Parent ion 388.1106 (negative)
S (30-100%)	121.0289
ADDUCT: [M+Cl]-
NEUTRAL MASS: 353.1409
FORMULA: C16H23N3O4S
SMILES: CC(CN1CCCC1=O)NC(=O)NCc1ccc(S(C)(=O)=O)cc1
NAME: 1-[(4-methanesulfonylphenyl)methyl]-3-[1-(2-oxopyrrolidin-1-yl)propan-2-yl]urea
INSTRUMENT: Orbitrap ID-X
COLLISION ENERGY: 60% (normalized)
